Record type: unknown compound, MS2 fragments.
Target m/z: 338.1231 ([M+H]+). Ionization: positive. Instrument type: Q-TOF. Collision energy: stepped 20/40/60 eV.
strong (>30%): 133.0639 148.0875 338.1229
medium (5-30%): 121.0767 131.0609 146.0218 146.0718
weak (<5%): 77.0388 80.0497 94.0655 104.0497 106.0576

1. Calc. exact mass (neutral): 337.1150
2. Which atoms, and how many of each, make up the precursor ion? C15H15F3N5O+
3. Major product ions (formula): 146.0718 C8H8N3+; 146.0218 C6H3F3N+; 131.0609 C8H7N2+; 104.0497 C7H6N+
4. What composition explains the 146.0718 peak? C8H8N3+
5. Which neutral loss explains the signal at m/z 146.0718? C7H7F3N2O
6. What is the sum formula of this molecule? C15H14F3N5O
7. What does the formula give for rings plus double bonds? 10
8. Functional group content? amide, aniline nitrogen, pyridine, pyrrolidine, trifluoromethyl
9. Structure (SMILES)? Nc1ccc(C2CCCN2C(=O)c2ccc(C(F)(F)F)cn2)nn1
